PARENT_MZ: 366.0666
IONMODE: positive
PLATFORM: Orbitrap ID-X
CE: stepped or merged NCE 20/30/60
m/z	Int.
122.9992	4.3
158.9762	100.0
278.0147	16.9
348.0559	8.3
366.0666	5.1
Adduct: [M+H]+
Neutral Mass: 365.0585
Neutral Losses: H2O (water) to 348.0559
Formula: C18H17Cl2NO3
Smiles: CC(C)C(=O)Nc1cccc(C(=O)OCc2ccc(Cl)c(Cl)c2)c1
